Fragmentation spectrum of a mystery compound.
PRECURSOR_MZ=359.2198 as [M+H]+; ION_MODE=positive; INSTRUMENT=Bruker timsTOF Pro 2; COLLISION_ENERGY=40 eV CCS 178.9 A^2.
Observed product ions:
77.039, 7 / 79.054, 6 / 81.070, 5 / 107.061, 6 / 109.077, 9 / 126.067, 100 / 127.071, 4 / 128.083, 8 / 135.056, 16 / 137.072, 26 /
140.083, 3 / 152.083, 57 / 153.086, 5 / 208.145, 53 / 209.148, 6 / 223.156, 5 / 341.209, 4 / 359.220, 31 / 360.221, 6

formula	C18H26N6O2
smiles	C1(Cc2nn(C)c(=O)n2C)CCCCC1NC(=O)c1cc(C)nnc1C
